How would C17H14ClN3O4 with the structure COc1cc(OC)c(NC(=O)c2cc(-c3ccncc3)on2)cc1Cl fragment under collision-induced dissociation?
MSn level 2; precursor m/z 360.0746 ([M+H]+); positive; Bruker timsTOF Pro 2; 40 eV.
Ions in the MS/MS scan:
79.0426:112 92.0502:24 93.0581:53 119.0611:201 120.0453:37 123.0686:20 147.0559:999 258.0438:46 286.0379:37 300.0538:41 301.0602:22 302.0329:25
